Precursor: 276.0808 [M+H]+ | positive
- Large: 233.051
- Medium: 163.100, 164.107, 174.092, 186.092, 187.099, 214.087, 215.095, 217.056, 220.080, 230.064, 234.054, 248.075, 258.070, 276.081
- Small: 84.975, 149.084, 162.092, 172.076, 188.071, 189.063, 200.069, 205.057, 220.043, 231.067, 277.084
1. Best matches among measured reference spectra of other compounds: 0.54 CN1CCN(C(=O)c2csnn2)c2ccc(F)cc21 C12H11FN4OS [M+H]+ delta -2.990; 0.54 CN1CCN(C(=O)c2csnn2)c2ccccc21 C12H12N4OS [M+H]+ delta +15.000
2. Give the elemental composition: C13H13N3O2S
3. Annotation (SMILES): COc1ccc2c(c1NC(=O)c1csnn1)CCC2
4. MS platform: Bruker timsTOF Pro 2
5. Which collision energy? 20 eV
6. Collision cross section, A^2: 159.0
